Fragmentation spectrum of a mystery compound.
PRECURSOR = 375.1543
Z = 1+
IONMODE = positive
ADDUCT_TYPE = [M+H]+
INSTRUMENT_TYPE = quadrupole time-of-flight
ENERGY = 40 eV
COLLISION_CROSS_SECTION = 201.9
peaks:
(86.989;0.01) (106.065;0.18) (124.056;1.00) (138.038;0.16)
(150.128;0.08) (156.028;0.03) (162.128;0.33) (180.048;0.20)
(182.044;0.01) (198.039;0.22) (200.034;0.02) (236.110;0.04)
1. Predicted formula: C20H23FN2O2S
2. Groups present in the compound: amide, thioether, benzene ring, aryl fluoride
3. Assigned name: N-(4-tert-butylphenyl)-2-({[(4-fluorophenyl)carbamoyl]methyl}sulfanyl)acetamide
4. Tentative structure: CC(C)(C)c1ccc(NC(=O)CSCC(=O)Nc2ccc(F)cc2)cc1
